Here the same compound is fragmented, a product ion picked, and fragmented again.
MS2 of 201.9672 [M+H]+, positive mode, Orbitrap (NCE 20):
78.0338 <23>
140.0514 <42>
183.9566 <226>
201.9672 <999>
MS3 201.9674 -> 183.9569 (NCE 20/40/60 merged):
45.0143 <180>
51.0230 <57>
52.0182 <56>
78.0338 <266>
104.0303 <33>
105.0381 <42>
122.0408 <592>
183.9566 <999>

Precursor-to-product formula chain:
C5H6BBrNO2+ -(H2O)-> C5H4BBrNO+
Formula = C5H5BBrNO2
Smiles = n1cc(B(O)O)ccc1Br
